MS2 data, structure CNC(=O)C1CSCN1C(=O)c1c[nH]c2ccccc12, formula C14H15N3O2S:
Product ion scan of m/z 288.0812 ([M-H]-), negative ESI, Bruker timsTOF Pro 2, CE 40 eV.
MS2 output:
145.045 / 5 "C5H9N2OS-"
141.048 / 4
125.036 / 14 "C5H5N2O2-"
116.051 / 97 "C8H6N-"
111.057 / 5 "C5H7N2O-"
99.057 / 100 "C4H7N2O-"
85.041 / 3 "C3H5N2O-"
